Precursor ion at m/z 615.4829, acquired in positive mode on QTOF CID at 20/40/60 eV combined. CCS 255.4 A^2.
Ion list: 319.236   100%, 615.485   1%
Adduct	[2M+Na]+
Formula	C17H32N2O2
Fragments	319.236 C17H32N2NaO2+
